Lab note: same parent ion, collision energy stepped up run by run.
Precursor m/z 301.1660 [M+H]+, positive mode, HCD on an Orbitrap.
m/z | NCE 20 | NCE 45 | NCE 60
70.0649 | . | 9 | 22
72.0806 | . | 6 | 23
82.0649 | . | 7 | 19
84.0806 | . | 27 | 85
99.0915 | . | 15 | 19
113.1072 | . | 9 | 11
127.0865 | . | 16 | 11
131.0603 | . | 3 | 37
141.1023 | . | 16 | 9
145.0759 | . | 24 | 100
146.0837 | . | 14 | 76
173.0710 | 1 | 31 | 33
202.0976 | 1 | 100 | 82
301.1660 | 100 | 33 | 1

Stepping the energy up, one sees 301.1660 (C16H21N4O2+) lose its lead to 145.0759 (C9H9N2+).
For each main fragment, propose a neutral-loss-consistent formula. 202.0976 C11H12N3O+, 173.0710 C10H9N2O+, 146.0837 C9H10N2+, 145.0759 C9H9N2+, 141.1023 C7H13N2O+, 131.0603 C8H7N2+, 127.0865 C6H11N2O+, 113.1072 C6H13N2+. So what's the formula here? C16H20N4O2. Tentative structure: Cc1nc2ccccc2n1CC(=O)N1CC(=O)NCC1(C)C.
